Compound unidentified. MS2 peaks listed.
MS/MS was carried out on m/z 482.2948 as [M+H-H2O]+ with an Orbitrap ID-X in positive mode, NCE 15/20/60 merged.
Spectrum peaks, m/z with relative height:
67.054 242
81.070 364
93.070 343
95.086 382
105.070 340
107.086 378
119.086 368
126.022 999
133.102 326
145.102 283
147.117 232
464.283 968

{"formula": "C26H45NO6S", "smiles": "CC(CCC(=O)NCCS(=O)(=O)O)C1CCC2C3C(O)CC4CC(O)CCC4(C)C3CCC12C"}
